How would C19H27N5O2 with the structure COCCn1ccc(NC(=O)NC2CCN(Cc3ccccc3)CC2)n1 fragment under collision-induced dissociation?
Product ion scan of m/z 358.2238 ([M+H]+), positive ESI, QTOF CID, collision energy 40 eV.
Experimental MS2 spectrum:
(91.055,288)(C7H7+) (110.036,21)(C4H4N3O+) (136.051,551)(C6H6N3O+) (142.099,39)(C6H12N3O+) (168.078,1000)(C7H10N3O2+) (174.129,252)(C12H16N+) (191.155,28)(C12H19N2+) (217.134,47)(C13H17N2O+)
